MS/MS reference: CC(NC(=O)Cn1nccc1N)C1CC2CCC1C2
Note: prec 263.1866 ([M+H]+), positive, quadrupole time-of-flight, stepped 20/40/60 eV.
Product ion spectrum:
263.1869 ... 100 (C14H23N4O+)
141.0773 ... 62 (C5H9N4O+)
81.0703 ... 48 (C6H9+)
96.0561 ... 33 (C4H6N3+)
79.0548 ... 13 (C6H7+)
123.1172 ... 13 (C9H15+)
67.0548 ... 5 (C5H7+)
124.0508 ... 4 (C5H6N3O+)
77.0391 ... 3
84.0561 ... 2 (C3H6N3+)
123.0667 ... 2 (C5H7N4+)
CCS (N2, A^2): 170.0
